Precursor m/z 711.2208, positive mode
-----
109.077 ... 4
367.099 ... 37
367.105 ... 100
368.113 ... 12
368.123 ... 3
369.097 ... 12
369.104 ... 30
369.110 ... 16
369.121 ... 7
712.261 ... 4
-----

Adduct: [2M+Na]+
Neutral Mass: 344.1152
Formula: C16H17ClN6O
Rdbe: 11
Groups: tertiary amine, benzene ring, pyrrolidine, aryl chloride
Smiles: c1ncn(CC2CCCN2Cc2nnc(-c3ccccc3Cl)o2)n1
Name: 2-(2-chlorophenyl)-5-({2-[(1H-1,2,4-triazol-1-yl)methyl]pyrrolidin-1-yl}methyl)-1,3,4-oxadiazole
Instrument: Bruker timsTOF Pro 2
Collision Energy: 40 eV
Ccs: 247.3
